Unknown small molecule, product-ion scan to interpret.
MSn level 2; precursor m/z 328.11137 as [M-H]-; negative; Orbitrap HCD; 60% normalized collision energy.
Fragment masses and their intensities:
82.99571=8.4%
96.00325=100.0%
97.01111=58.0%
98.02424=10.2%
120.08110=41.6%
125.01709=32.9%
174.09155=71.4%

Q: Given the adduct [M-H]-, what is the neutral mass? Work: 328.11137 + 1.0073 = 329.1186 Da.
Considering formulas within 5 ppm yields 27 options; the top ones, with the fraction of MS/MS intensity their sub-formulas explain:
C12H20ClN7S -0.9 ppm, 97%
C10H16FN9OS +1.2 ppm, 97%
C17H19N3O2S -3.5 ppm, 100%
C10H24N3O5PS +3.7 ppm, 100%
C8H21FN7O2PS -3.8 ppm, 100%
Result: C17H19N3O2S (-3.5 ppm, RDBE 10). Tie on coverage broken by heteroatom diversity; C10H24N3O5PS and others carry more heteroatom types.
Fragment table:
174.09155 C11H12NO-, loss of C6H6N2OS
125.01709 C5H5N2S-, loss of C12H13NO2
120.08110 C8H10N-, loss of C9H8N2O2S
98.02424 C4H4NO2-, loss of C13H14N2S
82.99571 C4H3S-, loss of C13H15N3O2
Substructures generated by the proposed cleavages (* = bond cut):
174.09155 *CCC(=O)Nc1ccc(C)c(C)c1
125.01709 *NN=Cc1cccs1
120.08110 *Nc1ccc(C)c(C)c1
82.99571 *c1cccs1
Best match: Cc1ccc(NC(=O)CCC(=O)NN=Cc2cccs2)cc1C [C17H19N3O2S]
